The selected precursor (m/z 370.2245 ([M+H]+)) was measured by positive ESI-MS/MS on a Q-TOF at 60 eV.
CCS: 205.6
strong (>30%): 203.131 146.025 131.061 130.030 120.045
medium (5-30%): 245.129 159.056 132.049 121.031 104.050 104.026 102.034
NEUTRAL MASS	369.2165
PRECURSOR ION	C20H28N5O2+
FRAGMENTS	245.129 C14H17N2O2+; 203.131 C11H15N4+; 159.056 C9H7N2O+; 146.025 C8H4NO2+; 131.061 C8H7N2+; 130.030 C8H4NO+; 120.045 C7H6NO+; 102.034 C7H4N+
FORMULA	C20H27N5O2
RDBE	10
GROUPS	amide, benzene ring
SMILES	CC(C)(C)n1cc(C(=O)Nc2ccc(C(=O)N3CCCCCC3)cc2)nn1
